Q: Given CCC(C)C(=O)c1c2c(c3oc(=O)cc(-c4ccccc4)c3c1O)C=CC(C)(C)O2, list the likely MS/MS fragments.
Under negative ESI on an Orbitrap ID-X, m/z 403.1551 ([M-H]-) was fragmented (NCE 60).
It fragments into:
125.0603 (999) / 273.0910 (989) [C19H13O2-] / 303.0642 (836) [C19H11O4-]
